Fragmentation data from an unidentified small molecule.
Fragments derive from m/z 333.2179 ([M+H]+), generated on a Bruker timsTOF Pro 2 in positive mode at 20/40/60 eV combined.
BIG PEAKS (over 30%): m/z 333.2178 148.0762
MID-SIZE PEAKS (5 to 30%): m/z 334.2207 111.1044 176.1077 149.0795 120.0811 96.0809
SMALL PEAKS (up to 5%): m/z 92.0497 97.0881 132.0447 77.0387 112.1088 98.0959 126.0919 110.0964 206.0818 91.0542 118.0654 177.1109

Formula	C19H28N2O3
Smiles	CCN(CC)c1ccc(C(=O)OCC(=O)N2CCC(C)CC2)cc1
